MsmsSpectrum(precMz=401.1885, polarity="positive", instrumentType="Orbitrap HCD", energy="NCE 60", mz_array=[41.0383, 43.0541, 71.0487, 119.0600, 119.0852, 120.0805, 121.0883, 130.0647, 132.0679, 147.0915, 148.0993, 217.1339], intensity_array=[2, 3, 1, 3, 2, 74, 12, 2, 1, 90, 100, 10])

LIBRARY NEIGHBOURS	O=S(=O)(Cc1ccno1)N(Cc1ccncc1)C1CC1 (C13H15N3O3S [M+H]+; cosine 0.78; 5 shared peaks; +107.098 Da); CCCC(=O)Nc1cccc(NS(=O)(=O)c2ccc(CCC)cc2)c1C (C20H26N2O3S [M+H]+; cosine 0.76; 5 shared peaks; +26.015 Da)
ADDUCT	[M+H]+
NEUTRAL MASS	400.1821
FORMULA	C22H28N2O3S
FRAGMENTS	217.1339 C13H17N2O+, 148.0993 C9H12N2+, 147.0915 C9H11N2+, 121.0883 C8H11N+, 120.0805 C8H10N+
SMILES	Cc1cc(C)c(S(=O)(=O)Nc2ccc3c(c2)N(C(=O)C(C)C)CCC3)cc1C
